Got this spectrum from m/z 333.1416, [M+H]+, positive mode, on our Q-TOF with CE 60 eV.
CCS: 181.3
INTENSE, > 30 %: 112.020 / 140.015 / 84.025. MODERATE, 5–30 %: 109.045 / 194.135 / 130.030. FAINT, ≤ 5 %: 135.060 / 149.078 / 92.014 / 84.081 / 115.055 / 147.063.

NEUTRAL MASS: 332.1336
FORMULA: C18H18F2N2O2
RDBE: 10
GROUPS: amide; benzene ring; pyridine; piperidine; aryl fluoride
SMILES: O=C(c1cc(F)cnc1O)N1CCC(Cc2cccc(F)c2)CC1
